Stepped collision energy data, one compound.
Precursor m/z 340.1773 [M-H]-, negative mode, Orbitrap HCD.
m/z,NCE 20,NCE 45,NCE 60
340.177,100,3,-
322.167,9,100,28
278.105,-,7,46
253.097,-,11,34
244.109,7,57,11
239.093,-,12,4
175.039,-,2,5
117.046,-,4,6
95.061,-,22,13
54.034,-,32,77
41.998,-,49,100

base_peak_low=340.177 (C18H22N5O2-); base_peak_high=41.998 (CNO-)
formula	C18H23N5O2
smiles	Cc1cc(C(=O)Nc2ccc(C(N)=O)c(N3CCCCC3)c2)n(C)n1
